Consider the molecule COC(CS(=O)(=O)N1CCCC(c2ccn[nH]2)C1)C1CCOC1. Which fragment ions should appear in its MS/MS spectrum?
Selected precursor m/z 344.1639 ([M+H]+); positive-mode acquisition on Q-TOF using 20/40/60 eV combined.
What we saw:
ABUNDANT: 214.065 [C8H12N3O2S+], 312.138 [C14H22N3O3S+], 344.164 [C15H26N3O4S+]
LESS ABUNDANT: 97.065 [C6H9O+], 121.077 [C7H9N2+], 150.103 [C8H12N3+], 152.119 [C8H14N3+], 164.119
